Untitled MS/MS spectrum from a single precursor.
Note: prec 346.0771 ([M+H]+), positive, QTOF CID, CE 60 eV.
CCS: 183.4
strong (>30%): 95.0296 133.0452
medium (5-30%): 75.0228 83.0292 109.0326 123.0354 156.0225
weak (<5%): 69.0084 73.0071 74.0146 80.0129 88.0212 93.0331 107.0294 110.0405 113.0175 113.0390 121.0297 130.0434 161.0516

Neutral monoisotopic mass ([M+H]+): 346.0771 - 1.0073 = 345.0698 Da
Candidates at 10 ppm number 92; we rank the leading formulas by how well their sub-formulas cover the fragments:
C15H12FN5O2S +0.7 ppm, 100%
C14H14ClF2N3O3 +1.9 ppm, 100%
C12H10F3N5O4 +3.9 ppm, 100%
Equally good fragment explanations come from C15H12FN5O2S and C12H10F3N5O4. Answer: C15H12FN5O2S, with +0.7 ppm error and RDBE 12.
Diagnostic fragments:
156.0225 C5H6N3OS+, loss of C10H7FN2O
95.0296 C6H4F+, loss of C9H9N5O2S
75.0228 C6H3+, loss of C9H10FN5O2S
Suggested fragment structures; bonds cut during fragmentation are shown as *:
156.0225 *C(=O)Nc1nnc(CC)s1
95.0296 *c1ccc(F)cc1
75.0228 *c1ccc(*)cc1
Structure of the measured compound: N-(5-ethyl-1,3,4-thiadiazol-2-yl)-1-(4-fluorophenyl)-6-oxo-1,6-dihydropyridazine-3-carboxamide, C15H12FN5O2S, CCc1nnc(NC(=O)c2ccc(=O)n(-c3ccc(F)cc3)n2)s1.
